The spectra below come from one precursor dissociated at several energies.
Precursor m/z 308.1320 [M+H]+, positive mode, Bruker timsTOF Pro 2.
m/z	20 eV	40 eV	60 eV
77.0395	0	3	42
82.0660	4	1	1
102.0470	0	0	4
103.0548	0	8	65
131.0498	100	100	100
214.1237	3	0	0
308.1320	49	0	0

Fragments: 131.0498 C9H7O+; 103.0548 C8H7+; 77.0395 C6H5+
Formula: C16H21NO3S
Name: 1-[(1-benzofuran-3-yl)methyl]-4-(ethanesulfonyl)piperidine
Smiles: CCS(=O)(=O)C1CCN(Cc2coc3ccccc23)CC1
